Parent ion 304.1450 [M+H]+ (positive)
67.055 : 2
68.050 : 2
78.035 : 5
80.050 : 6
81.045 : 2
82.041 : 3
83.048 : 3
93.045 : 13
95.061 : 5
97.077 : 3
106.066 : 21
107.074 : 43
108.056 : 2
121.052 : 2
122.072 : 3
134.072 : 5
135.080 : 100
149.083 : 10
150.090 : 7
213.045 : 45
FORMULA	C11H21N5O3S
PRECURSOR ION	C11H22N5O3S+
SMILES	CCN(C)S(=O)(=O)NC1CCCn2nc(COC)nc21
NAME	ethyl({[2-(methoxymethyl)-5H,6H,7H,8H-[1,2,4]triazolo[1,5-a]pyridin-8-yl]sulfamoyl})methylamine
INSTRUMENT	Bruker timsTOF Pro 2
COLLISION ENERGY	60 eV
CCS	165.5
